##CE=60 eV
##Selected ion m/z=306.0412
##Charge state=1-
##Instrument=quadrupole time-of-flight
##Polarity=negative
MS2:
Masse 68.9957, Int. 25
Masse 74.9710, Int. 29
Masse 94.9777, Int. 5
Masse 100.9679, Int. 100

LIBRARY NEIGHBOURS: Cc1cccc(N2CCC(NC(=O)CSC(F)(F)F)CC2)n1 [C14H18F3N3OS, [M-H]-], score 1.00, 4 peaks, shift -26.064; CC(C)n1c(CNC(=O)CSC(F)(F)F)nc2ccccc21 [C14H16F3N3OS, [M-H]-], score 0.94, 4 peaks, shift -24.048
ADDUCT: [M-H]-
CANDIDATE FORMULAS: C12H12F3NO3S (-1.7 ppm), C8H19FNO4PS2 (+2.5 ppm), C7H15F2N3O4S2 (+4.1 ppm); 71 CHNOPSFCl formulas within 10 ppm
FORMULA: C12H12F3NO3S
PRECURSOR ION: C12H11F3NO3S-
SMILES: O=C(CSC(F)(F)F)NCc1ccc2c(c1)OCCO2
